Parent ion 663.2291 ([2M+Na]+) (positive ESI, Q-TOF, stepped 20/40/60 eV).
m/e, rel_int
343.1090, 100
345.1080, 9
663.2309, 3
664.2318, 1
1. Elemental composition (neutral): C16H20N2O3S
